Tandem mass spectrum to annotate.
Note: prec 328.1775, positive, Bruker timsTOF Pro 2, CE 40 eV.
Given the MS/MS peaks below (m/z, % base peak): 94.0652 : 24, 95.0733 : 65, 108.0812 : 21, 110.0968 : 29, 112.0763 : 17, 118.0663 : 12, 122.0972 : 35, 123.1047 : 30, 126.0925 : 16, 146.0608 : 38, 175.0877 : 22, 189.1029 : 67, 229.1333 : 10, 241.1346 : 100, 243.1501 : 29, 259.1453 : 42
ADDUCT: [M+H]+
FORMULA: C17H21N5O2
SMILES: N#Cc1cccc(OCCN2CCCC(O)(Cn3ccnn3)C2)c1
